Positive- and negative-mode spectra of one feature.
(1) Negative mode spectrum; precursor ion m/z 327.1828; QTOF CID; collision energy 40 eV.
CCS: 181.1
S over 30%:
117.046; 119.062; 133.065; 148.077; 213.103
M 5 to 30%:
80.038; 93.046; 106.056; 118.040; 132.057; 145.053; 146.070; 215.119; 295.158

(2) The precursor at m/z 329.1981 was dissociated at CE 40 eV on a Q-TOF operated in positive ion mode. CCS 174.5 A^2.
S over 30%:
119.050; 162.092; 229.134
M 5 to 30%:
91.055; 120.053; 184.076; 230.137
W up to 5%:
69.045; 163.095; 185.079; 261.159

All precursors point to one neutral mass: 328.1901 from 327.1828 as [M-H]-; 328.1908 from 329.1981 as [M+H]+.
- Composition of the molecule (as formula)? C18H24N4O2
- Main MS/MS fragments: from the [M-H]- precursor, 213.103 C13H13N2O-; 148.077 C9H10NO-; 133.065 C9H9O-; 119.062 C7H7N2-; 117.046 C7H5N2-
- Predicted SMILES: COC1CC(c2ncc[nH]2)N(Cc2cccc(C(=O)N(C)C)c2)C1
